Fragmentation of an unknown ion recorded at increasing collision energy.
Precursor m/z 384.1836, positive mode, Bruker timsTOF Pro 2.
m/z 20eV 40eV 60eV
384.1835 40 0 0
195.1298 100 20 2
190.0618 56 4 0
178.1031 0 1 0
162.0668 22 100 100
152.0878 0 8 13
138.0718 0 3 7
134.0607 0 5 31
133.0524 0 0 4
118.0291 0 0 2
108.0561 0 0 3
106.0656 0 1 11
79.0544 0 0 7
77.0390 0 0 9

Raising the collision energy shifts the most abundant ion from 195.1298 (C11H16FN2+) to 162.0668 (C8H8N3O+).
Adduct: [M+H]+
Fragments: 195.1298 C11H16FN2+; 190.0618 C9H8N3O2+; 162.0668 C8H8N3O+; 152.0878 C9H11FN+; 106.0656 C7H8N+
Formula: C20H22FN5O2
Smiles: c1ccc(N2CCN(C(=O)Cc3c(C)[nH]c4ccnn4c3=O)C(C)C2)c(F)c1
